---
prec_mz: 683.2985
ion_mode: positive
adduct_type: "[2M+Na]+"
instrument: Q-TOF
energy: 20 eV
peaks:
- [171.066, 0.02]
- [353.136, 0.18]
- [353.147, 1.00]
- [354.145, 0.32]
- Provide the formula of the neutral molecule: C16H21F3N2O2
- Composition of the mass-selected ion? C32H42F6N4NaO4+
